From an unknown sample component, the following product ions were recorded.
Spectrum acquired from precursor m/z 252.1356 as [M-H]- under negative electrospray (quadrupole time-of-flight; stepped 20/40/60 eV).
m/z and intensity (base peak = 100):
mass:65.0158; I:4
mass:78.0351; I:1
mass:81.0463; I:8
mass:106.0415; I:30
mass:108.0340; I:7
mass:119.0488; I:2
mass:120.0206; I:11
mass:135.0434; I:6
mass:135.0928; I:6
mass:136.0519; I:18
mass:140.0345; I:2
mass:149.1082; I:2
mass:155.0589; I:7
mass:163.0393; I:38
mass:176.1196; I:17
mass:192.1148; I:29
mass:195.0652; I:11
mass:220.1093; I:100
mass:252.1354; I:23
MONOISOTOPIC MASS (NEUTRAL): 253.1426. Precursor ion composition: C12H18N3O3-. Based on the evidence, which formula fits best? C12H19N3O3. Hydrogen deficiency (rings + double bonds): 5. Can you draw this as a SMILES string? COC(=O)C(NC(=O)c1cc(C)n[nH]1)C(C)(C)C.
